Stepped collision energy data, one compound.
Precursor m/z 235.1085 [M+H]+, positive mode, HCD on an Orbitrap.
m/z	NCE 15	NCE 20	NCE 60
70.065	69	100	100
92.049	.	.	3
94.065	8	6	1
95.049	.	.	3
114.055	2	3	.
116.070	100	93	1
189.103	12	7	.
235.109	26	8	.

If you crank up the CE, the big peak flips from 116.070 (C5H10NO2+) to 70.065 (C4H8N+).
- Major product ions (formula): 189.103 C11H13N2O+, 116.070 C5H10NO2+, 70.065 C4H8N+
- Elemental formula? C12H14N2O3
- Proper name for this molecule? 1-(Phenylcarbamoyl)proline
- Compound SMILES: O=C(O)C1CCCN1C(=O)Nc1ccccc1
